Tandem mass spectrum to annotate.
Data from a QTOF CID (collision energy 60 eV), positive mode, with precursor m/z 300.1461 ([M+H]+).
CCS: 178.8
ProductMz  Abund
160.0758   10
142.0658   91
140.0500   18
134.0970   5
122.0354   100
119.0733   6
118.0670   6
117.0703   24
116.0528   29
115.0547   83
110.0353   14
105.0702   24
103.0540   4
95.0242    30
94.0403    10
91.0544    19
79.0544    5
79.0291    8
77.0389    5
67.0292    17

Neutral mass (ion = [M+H]+): 300.1461 - 1.0073 = 299.1388 Da.
25 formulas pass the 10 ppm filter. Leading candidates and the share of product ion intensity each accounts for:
C12H18FN5O3 -1.8 ppm, 72%
C15H17N5O2 +2.0 ppm, 92%
C13H22N3O3P -3.5 ppm, 71%
Fragment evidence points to C15H17N5O2; deviation +2.0 ppm, 10 rings plus double bonds.
Main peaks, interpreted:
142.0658 C10H8N+, loss of C5H10N4O2
122.0354 C5H4N3O+, loss of C10H14N2O
117.0703 C9H9+, loss of C6H9N5O2
115.0547 C9H7+, loss of C6H11N5O2
95.0242 C4H3N2O+, loss of C11H15N3O
Answer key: N-[1-(carbamoylmethyl)-1H-pyrazol-4-yl]-1,2,3,4-tetrahydroisoquinoline-2-carboxamide (C15H17N5O2); SMILES NC(=O)Cn1cc(NC(=O)N2CCc3ccccc3C2)cn1
